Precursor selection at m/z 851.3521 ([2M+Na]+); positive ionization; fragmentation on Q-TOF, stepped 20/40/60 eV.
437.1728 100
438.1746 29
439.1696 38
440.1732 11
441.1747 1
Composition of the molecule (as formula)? C22H27ClN4O2. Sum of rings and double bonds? 11.
